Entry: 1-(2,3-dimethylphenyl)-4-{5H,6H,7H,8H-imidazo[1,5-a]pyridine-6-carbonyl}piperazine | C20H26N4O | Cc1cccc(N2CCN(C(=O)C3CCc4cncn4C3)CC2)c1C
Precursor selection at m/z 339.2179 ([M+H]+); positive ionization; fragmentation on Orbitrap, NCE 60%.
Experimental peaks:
[
42.0338=0.127 "C2H4N+"
70.0650=1.000 "C4H8N+"
81.0446=0.161 "C4H5N2+"
94.0650=0.335 "C6H8N+"
104.0493=0.205 "C7H6N+"
121.0759=0.780 "C7H9N2+"
132.0806=0.306 "C9H10N+"
145.0885=0.172 "C10H11N+"
146.0963=0.196 "C10H12N+"
148.1119=0.425 "C10H14N+"
149.0708=0.254 "C8H9N2O+"
160.1120=0.644 "C11H14N+"
188.1307=0.382 "C12H16N2+"
191.1542=0.143 "C12H19N2+"
203.1543=0.166 "C13H19N2+"
217.1336=0.150 "C13H17N2O+"
]
